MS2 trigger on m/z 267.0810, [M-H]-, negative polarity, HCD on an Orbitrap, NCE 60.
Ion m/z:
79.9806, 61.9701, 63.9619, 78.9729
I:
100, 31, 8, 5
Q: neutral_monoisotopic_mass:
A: 268.0882
Q: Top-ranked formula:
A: C12H16N2O3S
Q: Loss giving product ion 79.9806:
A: C12H13NO
Q: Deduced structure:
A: C(=O)(NCC1CC1)c1cc(C)ccc1S(N)(=O)=O
